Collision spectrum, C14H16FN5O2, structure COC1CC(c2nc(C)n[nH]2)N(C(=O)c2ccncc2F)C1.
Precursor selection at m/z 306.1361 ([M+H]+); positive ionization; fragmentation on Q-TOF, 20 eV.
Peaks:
abundant (30-100%):
134.0722 197.0726 306.1365
less abundant (5-30%):
110.0723 124.0203 274.1109 286.1306
low abundance (0-5%):
179.0625
